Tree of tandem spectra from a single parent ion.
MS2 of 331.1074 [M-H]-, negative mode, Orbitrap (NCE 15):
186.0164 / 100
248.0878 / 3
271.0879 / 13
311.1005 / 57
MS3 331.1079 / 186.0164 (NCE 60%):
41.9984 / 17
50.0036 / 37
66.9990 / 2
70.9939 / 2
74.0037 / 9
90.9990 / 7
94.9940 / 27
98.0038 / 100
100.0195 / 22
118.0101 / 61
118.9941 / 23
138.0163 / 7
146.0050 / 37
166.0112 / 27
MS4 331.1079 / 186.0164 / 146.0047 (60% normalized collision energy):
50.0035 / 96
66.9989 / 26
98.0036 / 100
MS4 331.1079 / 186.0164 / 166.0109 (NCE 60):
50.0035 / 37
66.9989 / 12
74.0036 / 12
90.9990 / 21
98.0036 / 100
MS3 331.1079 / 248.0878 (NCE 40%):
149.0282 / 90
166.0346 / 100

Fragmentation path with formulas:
C15H15F4N2O2-, minus CH3F2NO gives C14H12F2NO-
Formula	C15H16F4N2O2
Smiles	NC(=O)C1(CNC(=O)C(F)(F)c2c(F)cccc2F)CCCC1
